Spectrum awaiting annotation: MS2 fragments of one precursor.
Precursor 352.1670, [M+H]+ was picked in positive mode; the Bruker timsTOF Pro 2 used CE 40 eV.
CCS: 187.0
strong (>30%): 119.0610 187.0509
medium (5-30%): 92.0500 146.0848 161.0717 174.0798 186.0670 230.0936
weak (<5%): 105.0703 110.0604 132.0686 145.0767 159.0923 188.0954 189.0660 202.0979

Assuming [M+H]+, subtracting the adduct gives 352.1670 - 1.0073 = 351.1597 Da for the neutral.
Got 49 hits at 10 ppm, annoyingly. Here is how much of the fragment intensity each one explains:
C17H22FN3O4 +0.8 ppm, 98%
C20H21N3O3 +4.1 ppm, 98%
C17H25N3O3S -5.5 ppm, 98%
C14H22N7O2P +7.0 ppm, 100%
Tie-break: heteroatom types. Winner C20H21N3O3 (+4.1 ppm, RDBE 12); runner-up C14H22N7O2P needs more element kinds.
Here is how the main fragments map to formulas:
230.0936 C12H12N3O2+, loss of C8H10O
187.0509 C10H7N2O2+, loss of C10H15NO
186.0670 C10H8N3O+, loss of C10H14O2
161.0717 C9H9N2O+, loss of C11H13NO2
119.0610 C7H7N2+, loss of C13H15NO3
Taken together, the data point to N-[2-(2,6-dimethylphenoxy)ethyl]-8-methyl-4-oxo-4H-pyrido[1,2-a]pyrimidine-3-carboxamide (C20H21N3O3; Cc1ccn2c(=O)c(C(=O)NCCOc3c(C)cccc3C)cnc2c1).
